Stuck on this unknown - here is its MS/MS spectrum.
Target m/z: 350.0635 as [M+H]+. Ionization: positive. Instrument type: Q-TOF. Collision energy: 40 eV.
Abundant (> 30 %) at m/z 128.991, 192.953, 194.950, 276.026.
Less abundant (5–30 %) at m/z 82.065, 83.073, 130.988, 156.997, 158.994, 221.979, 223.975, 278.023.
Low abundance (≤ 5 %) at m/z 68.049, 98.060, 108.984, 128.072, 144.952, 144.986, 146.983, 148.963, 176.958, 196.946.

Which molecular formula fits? C14H17ClFNO4S. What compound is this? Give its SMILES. CCOC(=O)C1CCCN(S(=O)(=O)c2cccc(Cl)c2F)C1.
